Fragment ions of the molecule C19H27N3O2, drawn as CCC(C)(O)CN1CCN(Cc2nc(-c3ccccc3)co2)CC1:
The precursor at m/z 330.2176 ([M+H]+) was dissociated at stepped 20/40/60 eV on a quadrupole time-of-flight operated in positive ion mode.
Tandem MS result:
330.2185, 100 [C19H28N3O2+]
312.2078, 25 [C19H26N3O+]
185.1657, 42 [C10H21N2O+]
167.1550, 9 [C10H19N2+]
158.0608, 24 [C10H8NO+]
154.1472, 6 [C9H18N2+]
138.1159, 4 [C8H14N2+]
112.1127, 4 [C7H14N+]
103.0549, 38
101.1080, 8 [C5H13N2+]
98.0843, 14 [C5H10N2+]
97.0767, 21 [C5H9N2+]
CCS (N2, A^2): 186.3
